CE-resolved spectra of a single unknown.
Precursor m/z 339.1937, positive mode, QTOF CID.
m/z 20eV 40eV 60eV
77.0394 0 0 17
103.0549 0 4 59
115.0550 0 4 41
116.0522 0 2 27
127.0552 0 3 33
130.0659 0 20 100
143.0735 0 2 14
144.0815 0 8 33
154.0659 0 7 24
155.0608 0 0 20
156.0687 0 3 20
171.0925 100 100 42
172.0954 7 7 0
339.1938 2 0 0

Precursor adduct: [M+H]+. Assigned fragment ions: 171.0925 C11H11N2+; 156.0687 C10H8N2+; 155.0608 C10H7N2+; 154.0659 C11H8N+; 77.0394 C6H5+. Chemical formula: C18H22N6O. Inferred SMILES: Cn1cc(CN2CCC(O)(Cn3ccnn3)C2)c(-c2ccccc2)n1. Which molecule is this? 1-[(1-methyl-3-phenyl-1H-pyrazol-4-yl)methyl]-3-[(1H-1,2,3-triazol-1-yl)methyl]pyrrolidin-3-ol.
